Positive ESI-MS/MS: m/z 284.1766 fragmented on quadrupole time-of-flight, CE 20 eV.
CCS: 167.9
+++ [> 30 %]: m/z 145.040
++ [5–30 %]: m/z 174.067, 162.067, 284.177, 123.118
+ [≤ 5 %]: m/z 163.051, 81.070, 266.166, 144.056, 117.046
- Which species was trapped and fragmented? [M+H]+
- From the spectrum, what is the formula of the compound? C17H21N3O
- Putative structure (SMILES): CC(C)C1N(C(=O)c2cccc3[nH]cnc23)CC12CCC2
